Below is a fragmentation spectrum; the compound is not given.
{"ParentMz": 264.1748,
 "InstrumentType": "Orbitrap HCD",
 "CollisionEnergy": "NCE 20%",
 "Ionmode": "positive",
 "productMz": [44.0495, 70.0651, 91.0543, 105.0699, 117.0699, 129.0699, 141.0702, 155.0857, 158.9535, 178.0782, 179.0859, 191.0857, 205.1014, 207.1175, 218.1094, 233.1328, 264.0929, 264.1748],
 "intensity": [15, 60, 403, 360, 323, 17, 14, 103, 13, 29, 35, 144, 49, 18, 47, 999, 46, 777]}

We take [M+H]+, so the intact neutral weighs 264.1748 - 1.0073 = 263.1675 Da.
Got 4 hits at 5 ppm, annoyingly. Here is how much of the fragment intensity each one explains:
C19H21N +0.5 ppm, 100%
C9H19F2N7 +2.0 ppm, 53%
C11H25N3O2S +2.9 ppm, 3%
C16H22FNO -3.9 ppm, 45%
Assigned: C19H21N; ppm error +0.5; rings + double bonds 10.
Major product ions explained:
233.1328 C18H17+, loss of methylamine (CH5N)
218.1094 C17H14+, loss of C2H8N
205.1014 C16H13+, loss of C3H9N
191.0857 C15H11+, loss of C4H11N
155.0857 C12H11+, loss of C7H11N
117.0699 C9H9+, loss of C10H13N
105.0699 C8H9+, loss of C11H13N
91.0543 C7H7+, loss of C12H15N; benzyl/tropylium
70.0651 C4H8N+, loss of C15H14
Substructures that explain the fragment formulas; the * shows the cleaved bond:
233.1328 *CCC=C1c2ccccc2CCc2ccccc21
218.1094 *CC=C1c2ccccc2CCc2ccccc21
205.1014 *C=C1c2ccccc2CCc2ccccc21
Thus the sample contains nortriptyline (C19H21N), drawn as CNCCC=C1c2ccccc2CCc2ccccc21.
Class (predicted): Benzenoids / Dibenzocycloheptenes
